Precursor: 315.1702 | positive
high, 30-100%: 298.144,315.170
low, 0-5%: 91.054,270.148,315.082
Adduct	[M+H]+
Candidate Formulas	C18H22N2O3 (-0.4 ppm), C15H26ClF3O (+1.6 ppm), C10H26N4O5S (+1.7 ppm), C12H23N6O2P (+2.9 ppm), C15H23FN2O4 (-4.0 ppm); 17 CHNOPSFCl formulas within 5 ppm
Formula	C18H22N2O3
Fragments	298.144 C18H20NO3+
Class	Coumarins and derivatives
Smiles	NC(=O)C1CCN(Cc2cc(=O)oc3c(C)c(C)ccc23)CC1
Name	1-[(7,8-dimethyl-2-oxochromen-4-yl)methyl]piperidine-4-carboxamide
Instrument	Orbitrap ID-X
Collision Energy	NCE 15
